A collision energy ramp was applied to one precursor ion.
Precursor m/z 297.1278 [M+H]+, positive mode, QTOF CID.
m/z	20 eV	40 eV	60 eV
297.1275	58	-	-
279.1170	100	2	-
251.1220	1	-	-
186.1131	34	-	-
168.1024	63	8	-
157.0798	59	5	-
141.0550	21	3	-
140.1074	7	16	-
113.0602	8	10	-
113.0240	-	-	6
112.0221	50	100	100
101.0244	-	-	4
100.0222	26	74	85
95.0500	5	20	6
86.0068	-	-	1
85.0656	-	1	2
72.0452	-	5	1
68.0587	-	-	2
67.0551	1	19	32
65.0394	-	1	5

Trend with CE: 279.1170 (C14H19N2O2S+) dominant early, 112.0221 (C5H6NS+) dominant late.
Formula: C14H20N2O3S
Smiles: CCN(CCc1nccs1)C(=O)C1CCC(C(=O)O)C1
Name: rac-(1R,3S)-3-{ethyl[2-(1,3-thiazol-2-yl)ethyl]carbamoyl}cyclopentane-1-carboxylic acid
